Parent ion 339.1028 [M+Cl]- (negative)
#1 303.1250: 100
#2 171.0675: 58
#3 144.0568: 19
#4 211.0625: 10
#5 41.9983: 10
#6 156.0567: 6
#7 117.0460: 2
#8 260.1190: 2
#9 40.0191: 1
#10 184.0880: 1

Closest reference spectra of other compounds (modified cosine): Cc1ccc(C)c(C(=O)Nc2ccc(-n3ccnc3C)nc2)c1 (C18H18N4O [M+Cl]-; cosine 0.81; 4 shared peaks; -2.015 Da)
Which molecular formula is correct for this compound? C18H16N4O
Product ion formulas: 303.1250 C18H15N4O-; 211.0625 C11H7N4O-; 171.0675 C9H7N4-; 156.0567 C9H6N3-; 41.9983 CNO-
Which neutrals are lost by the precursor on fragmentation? ClH (hydrogen chloride) to 303.1250
Telltale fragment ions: 41.9983 = cyanate
Predicted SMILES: O=C(CCc1ccccc1)Nc1cnc(-c2cccnc2)nc1
Library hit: 3-PHENYL-N-[2-(PYRIDIN-3-YL)PYRIMIDIN-5-YL]PROPANAMIDE
MS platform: Orbitrap ID-X, MSn scans merged into one pseudo-MS2
Which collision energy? stepped or merged NCE 15/20/40/60
